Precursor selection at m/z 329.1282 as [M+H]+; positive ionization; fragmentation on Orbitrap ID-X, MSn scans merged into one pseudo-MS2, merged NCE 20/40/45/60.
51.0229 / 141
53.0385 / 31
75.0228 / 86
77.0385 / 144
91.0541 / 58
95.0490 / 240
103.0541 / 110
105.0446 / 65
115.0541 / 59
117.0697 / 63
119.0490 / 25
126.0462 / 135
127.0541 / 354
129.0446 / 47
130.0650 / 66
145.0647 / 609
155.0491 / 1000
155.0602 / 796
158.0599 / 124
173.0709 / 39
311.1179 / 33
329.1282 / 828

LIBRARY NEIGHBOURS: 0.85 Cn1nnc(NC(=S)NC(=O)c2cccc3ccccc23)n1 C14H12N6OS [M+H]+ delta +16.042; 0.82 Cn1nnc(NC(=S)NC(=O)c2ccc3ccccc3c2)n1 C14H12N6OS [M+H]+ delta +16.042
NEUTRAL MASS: 328.1212
CANDIDATE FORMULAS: C13H17F5N2O2 (-0.3 ppm), C14H26Cl2O4 (+0.3 ppm), C21H16N2O2 (-0.8 ppm), C15H21ClF4O (-2.4 ppm); 31 CHNOPSFCl formulas within 5 ppm
FORMULA: C21H16N2O2
FRAGMENTS: 155.0602 C10H7N2+, 155.0491 C11H7O+, 127.0541 C10H7+
DIAGNOSTIC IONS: 77.0385 = phenyl
RDBE: 15
SMILES: O=C(NCc1cncc(-c2ccco2)c1)c1cccc2ccccc12
